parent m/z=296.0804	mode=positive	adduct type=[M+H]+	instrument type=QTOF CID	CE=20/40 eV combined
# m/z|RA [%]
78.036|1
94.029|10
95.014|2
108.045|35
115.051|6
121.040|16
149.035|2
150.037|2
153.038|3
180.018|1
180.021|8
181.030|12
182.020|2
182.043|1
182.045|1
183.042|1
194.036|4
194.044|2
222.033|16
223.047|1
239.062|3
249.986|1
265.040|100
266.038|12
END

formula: C11H13N5O3S
neutral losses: CH5N (methylamine) to 265.040
rdbe: 8
groups: amide, imide, urea, thioether, furan
smiles: CNC(=O)NC(=O)CSc1nnc(-c2ccco2)n1C
name: 1-(2-{[5-(furan-2-yl)-4-methyl-4H-1,2,4-triazol-3-yl]sulfanyl}acetyl)-3-methylurea
